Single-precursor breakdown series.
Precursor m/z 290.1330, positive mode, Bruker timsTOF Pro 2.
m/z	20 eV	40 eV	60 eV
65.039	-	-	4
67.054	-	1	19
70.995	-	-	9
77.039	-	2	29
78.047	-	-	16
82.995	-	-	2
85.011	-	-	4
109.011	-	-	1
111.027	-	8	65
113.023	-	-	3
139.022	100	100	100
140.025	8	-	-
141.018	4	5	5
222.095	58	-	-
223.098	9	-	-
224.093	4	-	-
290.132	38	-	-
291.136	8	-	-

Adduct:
[M+H]+
Give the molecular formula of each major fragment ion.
222.095 C12H16NOS+, 139.022 C7H7OS+, 67.054 C5H7+
Which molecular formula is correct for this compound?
C15H19N3OS
SMILES:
Cc1cc(C(=O)N2CCCC(n3ccnc3)C2)c(C)s1
